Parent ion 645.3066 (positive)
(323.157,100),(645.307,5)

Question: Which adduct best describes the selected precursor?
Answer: [2M+H]+
Question: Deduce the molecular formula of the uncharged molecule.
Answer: C17H20F2N2O2
Question: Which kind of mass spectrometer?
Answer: Bruker timsTOF Pro 2
Question: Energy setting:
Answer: 20 eV
Question: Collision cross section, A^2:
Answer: 239.0
